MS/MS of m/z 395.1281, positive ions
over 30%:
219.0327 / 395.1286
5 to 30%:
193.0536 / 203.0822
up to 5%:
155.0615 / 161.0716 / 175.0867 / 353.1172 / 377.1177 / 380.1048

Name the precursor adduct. [M+H]+
What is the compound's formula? C21H19ClN4O2
Functional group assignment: amide; lactam; benzene ring; pyrazole; aryl chloride
SMILES: Cc1cn(-c2ccccc2Cl)nc1C(=O)Nc1ccc2c(c1)CCC(=O)N2C
MS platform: Bruker timsTOF Pro 2
Energy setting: 40 eV
CCS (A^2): 207.2
